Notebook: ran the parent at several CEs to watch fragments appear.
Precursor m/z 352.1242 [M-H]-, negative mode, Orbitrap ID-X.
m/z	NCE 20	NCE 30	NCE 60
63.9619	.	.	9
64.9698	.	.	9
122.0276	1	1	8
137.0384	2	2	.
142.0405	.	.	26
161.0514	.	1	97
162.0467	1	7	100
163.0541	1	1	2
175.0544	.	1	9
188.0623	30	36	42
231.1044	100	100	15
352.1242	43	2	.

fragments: 231.1044 C12H12FN4-
formula: C15H20FN5O2S
smiles: CC(C)NS(=O)(=O)N1CCN(c2ncnc3c(F)cccc23)CC1
